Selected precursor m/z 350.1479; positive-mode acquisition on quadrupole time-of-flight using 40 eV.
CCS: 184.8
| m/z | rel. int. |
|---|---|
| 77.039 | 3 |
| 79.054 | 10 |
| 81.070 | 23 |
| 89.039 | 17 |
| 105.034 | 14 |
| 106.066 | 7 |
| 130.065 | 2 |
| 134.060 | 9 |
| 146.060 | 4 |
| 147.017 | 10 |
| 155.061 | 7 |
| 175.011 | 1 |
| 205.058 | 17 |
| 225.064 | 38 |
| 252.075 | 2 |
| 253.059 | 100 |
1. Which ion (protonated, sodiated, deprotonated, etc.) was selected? [M+H]+
2. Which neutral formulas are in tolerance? C18H18F3N3O (+1.2 ppm), C21H17F2N3 (+4.5 ppm), C9H24FN5O6S (-7.2 ppm), C14H25Cl2N5O (-8.6 ppm); 63 CHNOPSFCl formulas within 10 ppm
3. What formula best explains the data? C18H18F3N3O
4. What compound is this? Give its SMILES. CC12CC(CN1C(=O)c1ccc(Cn3ccc(C(F)(F)F)n3)cc1)C2
5. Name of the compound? 1-methyl-2-(4-{[3-(trifluoromethyl)-1H-pyrazol-1-yl]methyl}benzoyl)-2-azabicyclo[2.1.1]hexane
